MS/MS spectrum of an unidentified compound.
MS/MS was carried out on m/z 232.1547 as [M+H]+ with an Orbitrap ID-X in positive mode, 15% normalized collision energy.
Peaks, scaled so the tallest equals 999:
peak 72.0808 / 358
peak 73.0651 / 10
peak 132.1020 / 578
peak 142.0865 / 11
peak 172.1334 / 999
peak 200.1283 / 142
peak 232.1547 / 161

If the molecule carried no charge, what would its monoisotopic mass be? 231.1471
Annotated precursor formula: C11H22NO4+
Write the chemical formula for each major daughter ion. 172.1334 C9H18NO2+; 132.1020 C6H14NO2+; 72.0808 C4H10N+
Peak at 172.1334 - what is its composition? C9H18NO2+
Interpret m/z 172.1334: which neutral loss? C2H4O2
Diagnostic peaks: 72.0808 = valine immonium
What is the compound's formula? C11H21NO4
Unsaturation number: 2
What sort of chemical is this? Amino acids, peptides, and analogues
Q: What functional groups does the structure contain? ester; amide; alcohol; methoxy
SMILES: COC(=O)C(NC(=O)C(O)C(C)C)C(C)C
